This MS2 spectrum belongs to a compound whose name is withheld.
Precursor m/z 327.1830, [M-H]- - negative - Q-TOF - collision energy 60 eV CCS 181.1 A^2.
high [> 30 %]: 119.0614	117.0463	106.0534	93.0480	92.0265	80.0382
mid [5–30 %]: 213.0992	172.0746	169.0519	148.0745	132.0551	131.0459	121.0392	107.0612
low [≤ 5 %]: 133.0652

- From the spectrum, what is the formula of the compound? C18H24N4O2
- Top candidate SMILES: COC1CC(c2ncc[nH]2)N(Cc2cccc(C(=O)N(C)C)c2)C1
